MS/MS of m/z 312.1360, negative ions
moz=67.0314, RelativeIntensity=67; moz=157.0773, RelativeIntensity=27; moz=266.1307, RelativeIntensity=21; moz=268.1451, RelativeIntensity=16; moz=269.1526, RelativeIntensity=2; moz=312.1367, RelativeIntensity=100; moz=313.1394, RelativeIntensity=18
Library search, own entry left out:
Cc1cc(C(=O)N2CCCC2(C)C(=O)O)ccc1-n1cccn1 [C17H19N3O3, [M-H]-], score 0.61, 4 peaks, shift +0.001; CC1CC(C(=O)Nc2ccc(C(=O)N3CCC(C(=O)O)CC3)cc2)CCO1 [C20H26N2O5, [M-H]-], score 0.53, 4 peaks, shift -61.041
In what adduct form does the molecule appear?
[M-H]-
What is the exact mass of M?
313.1426
Which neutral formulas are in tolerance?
C10H25ClN5O2P (-0.5 ppm), C17H19N3O3 (+2.0 ppm), C8H24N7O2PS (-5.4 ppm); 35 CHNOPSFCl formulas within 10 ppm
Formula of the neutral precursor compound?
C17H19N3O3
Any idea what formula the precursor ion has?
C17H18N3O3-
Which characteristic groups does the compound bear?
carboxylic acid; amide; benzene ring; piperidine; imidazole
Putative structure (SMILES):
O=C(c1ccc(Cn2ccnc2)cc1)N1CCCCC1C(=O)O
Instrument:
Bruker timsTOF Pro 2
Energy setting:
stepped 20/40/60 eV
Collision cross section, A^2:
183.7
